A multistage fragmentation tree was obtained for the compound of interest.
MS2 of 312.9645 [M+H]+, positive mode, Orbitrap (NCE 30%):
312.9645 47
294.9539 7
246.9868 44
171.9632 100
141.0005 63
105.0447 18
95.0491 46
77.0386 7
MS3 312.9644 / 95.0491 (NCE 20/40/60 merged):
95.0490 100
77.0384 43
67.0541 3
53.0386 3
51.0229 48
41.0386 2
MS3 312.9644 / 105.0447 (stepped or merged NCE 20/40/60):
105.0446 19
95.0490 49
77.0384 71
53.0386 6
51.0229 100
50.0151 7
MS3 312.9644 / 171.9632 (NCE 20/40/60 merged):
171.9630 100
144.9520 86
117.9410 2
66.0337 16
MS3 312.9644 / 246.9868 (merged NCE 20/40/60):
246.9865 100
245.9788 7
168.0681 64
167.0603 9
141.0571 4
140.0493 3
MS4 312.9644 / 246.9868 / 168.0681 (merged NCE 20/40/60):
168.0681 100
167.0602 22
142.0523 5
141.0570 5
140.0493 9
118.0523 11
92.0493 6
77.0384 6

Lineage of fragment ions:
C11H10BrN2O2S+, minus C6H5O2S gives C5H5BrN2+
- Composition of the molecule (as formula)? C11H9BrN2O2S
- Annotation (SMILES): O=S(=O)(Nc1ccc(Br)cn1)c1ccccc1
